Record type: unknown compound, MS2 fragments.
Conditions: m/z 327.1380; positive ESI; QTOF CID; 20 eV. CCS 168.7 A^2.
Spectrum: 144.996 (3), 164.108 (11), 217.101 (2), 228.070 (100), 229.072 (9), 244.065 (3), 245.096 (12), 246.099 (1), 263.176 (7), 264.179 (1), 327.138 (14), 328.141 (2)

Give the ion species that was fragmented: [M+H]+. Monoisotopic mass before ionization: 326.1300. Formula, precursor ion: C15H23N2O4S+. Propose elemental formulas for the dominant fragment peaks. 245.096 C10H17N2O3S+, 228.070 C10H14NO3S+, 164.108 C10H14NO+. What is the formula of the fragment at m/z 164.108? C10H14NO+. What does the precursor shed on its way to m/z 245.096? C5H6O. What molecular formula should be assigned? C15H22N2O4S. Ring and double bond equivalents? 6. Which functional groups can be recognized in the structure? amide; sulfonamide; piperidine; pyrrolidine; furan. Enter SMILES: Cc1ccc(S(=O)(=O)N2CCCCC2C(=O)N2CCCC2)o1.
